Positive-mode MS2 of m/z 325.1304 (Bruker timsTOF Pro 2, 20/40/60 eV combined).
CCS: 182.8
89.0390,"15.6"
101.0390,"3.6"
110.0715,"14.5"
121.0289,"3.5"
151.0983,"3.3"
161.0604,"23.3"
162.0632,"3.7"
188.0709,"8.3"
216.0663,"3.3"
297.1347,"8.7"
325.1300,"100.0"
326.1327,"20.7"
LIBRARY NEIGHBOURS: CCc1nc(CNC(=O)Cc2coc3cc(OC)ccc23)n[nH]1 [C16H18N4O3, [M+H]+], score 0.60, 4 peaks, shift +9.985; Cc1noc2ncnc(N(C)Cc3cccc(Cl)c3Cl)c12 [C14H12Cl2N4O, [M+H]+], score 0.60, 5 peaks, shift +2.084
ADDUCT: [M+H]+
CANDIDATE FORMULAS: C14H23ClF2N2S (-2.3 ppm), C16H24Cl2F2 (+2.5 ppm), C17H16N4O3 (+2.7 ppm), C13H20F3N2O2P (+5.2 ppm); 48 CHNOPSFCl formulas within 10 ppm
FORMULA: C17H16N4O3
PRECURSOR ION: C17H17N4O3+
SMILES: CCc1nnc2n1CCN(C(=O)c1cc(=O)c3ccccc3o1)C2
